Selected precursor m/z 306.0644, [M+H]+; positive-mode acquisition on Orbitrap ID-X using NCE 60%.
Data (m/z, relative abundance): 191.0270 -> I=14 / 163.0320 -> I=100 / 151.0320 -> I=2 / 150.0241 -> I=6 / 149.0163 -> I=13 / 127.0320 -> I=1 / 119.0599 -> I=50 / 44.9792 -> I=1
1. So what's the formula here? C12H11N5O3S
2. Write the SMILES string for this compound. [nH]1c(SCC(=O)Nc2nonc2OC)nc2ccccc12
3. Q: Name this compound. 2-(1H-benzimidazol-2-ylsulfanyl)-N-(4-methoxy-1,2,5-oxadiazol-3-yl)acetamide
